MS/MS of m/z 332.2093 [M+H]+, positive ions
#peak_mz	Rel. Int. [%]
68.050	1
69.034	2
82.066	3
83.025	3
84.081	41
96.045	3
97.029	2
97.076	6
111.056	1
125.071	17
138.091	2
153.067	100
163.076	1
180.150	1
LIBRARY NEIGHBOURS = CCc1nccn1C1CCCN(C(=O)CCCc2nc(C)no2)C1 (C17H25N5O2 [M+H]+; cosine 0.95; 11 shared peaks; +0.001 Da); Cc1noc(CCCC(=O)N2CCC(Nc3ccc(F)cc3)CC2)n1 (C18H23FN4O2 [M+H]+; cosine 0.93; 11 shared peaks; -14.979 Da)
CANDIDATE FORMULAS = C17H25N5O2 (+3.6 ppm), C17H33NOS2 (+5.0 ppm), C14H29ClF3N3 (+5.5 ppm), C12H26ClN9 (+6.2 ppm), C12H25F4N5O (+7.5 ppm); 16 CHNOPSFCl formulas within 10 ppm
FORMULA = C17H25N5O2
SMILES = Cc1cc(C)n(C2CCCN(C(=O)CCCc3nc(C)no3)C2)n1
INSTRUMENT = Bruker timsTOF Pro 2
COLLISION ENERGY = 40 eV
CCS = 172.0
